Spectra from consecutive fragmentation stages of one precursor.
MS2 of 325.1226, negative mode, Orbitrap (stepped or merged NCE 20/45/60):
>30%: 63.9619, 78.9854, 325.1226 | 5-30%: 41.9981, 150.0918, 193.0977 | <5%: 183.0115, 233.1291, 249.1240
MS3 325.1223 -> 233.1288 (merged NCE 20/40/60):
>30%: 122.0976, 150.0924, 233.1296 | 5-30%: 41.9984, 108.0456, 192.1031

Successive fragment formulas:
C15H21N2O4S- -(C2H4O2S)-> C13H17N2O2-
- What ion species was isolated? [M-H]-
- Based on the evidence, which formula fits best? C15H22N2O4S
- Annotation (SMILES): CC(C)Cc1cc(C(=O)NC2(C)CCS(=O)(=O)C2)cc(=O)[nH]1
